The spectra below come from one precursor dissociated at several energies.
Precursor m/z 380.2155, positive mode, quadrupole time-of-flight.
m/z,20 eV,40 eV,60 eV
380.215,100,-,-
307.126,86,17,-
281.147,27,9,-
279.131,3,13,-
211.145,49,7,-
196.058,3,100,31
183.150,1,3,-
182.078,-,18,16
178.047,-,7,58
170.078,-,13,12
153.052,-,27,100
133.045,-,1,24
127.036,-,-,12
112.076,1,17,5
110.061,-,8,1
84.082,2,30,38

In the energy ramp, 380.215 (C20H28F2N3O2+) starts as the base peak and 153.052 (C9H7F2+) ends as it.
ADDUCT	[M+H]+
FRAGMENTS	307.126 C16H17F2N2O2+, 281.147 C15H19F2N2O+, 279.131 C15H17F2N2O+, 211.145 C11H19N2O2+, 196.058 C10H8F2NO+, 182.078 C10H10F2N+, 178.047 C10H6F2N+, 170.078 C9H10F2N+
FORMULA	C20H27F2N3O2
SMILES	CC(C)CNC(=O)N1CCCC(C(=O)N2CCc3c(F)cc(F)cc3C2)C1
NAME	3-(5,7-difluoro-1,2,3,4-tetrahydroisoquinoline-2-carbonyl)-N-(2-methylpropyl)piperidine-1-carboxamide
